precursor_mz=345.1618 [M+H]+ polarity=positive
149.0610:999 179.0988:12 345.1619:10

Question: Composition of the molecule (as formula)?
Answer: C19H21FN2O3
Question: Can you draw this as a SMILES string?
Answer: COc1ccc(C(=O)NCCNC(=O)Cc2ccc(F)cc2)c(C)c1
Question: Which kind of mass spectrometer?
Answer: Bruker timsTOF Pro 2
Question: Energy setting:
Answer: 20 eV
Question: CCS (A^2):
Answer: 188.2
